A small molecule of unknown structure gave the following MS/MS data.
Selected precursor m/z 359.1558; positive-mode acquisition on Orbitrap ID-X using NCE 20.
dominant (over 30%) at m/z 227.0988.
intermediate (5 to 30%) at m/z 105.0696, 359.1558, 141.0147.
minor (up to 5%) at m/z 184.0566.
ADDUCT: [M+H]+
FORMULA: C20H20F2N2O2
SMILES: Cc1ccc(CC(=O)N2CCN(C(=O)c3ccc(F)cc3F)CC2)cc1
